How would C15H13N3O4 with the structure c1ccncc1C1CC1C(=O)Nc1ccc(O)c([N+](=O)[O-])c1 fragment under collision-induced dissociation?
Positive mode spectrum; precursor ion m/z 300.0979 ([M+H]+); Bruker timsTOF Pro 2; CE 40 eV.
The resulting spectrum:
118.0657[999]
146.0609[394]
91.0549[99]
117.0577[85]
109.0529[81]
253.0975[65]
108.0450[32]
300.0985[27]
Ion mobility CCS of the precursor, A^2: 168.8
